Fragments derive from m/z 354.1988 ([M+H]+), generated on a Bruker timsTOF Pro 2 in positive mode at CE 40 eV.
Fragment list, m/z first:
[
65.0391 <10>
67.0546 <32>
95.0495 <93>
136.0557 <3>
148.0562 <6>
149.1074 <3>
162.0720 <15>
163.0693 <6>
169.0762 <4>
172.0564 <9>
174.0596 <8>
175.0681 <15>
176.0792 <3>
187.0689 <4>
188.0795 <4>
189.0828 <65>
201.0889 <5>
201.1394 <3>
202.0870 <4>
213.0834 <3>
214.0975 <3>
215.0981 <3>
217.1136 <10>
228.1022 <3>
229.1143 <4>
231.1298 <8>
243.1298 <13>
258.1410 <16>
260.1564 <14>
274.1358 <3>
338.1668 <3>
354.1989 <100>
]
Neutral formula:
C21H24FN3O
Can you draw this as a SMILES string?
CC(C)C#CC(=O)N1Cc2cnn(-c3ccc(F)cc3)c2CC(C)(C)C1
